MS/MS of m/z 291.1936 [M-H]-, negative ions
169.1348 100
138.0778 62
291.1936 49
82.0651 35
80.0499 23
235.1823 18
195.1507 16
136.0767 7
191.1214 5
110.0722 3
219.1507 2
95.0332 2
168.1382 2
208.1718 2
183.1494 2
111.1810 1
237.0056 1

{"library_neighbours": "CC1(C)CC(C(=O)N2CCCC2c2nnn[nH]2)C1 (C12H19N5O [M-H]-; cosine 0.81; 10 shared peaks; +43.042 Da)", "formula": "C14H24N6O", "groups": "amide; tertiary amine; piperidine; pyrrolidine", "smiles": "CC(C)N1CCC(C(=O)N2CCCC2c2nnn[nH]2)CC1", "instrument": "Bruker timsTOF Pro 2", "collision_energy": "40 eV", "ccs": "176.4"}
